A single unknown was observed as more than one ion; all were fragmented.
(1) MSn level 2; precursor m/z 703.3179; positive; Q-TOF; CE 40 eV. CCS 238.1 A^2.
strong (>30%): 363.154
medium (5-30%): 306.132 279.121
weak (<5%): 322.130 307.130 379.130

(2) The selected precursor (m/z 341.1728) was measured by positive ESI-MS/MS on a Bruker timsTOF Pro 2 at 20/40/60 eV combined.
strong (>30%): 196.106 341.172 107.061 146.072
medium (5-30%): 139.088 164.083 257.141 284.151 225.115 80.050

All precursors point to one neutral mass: 340.1643 from 703.3179 as [2M+Na]+; 340.1655 from 341.1728 as [M+H]+.
{"formula": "C17H20N6O2", "fragments": "from the [M+H]+ precursor, 257.141 C14H17N4O+, 164.083 C8H10N3O+, 146.072 C8H8N3+, 139.088 C7H11N2O+, 107.061 C6H7N2+", "smiles": "COC1CC(c2nc(-c3cccnc3)c[nH]2)N(Cc2nonc2C)C1", "name": "3-{2-[(2S,4R)-4-methoxy-1-[(4-methyl-1,2,5-oxadiazol-3-yl)methyl]pyrrolidin-2-yl]-1H-imidazol-4-yl}pyridine"}
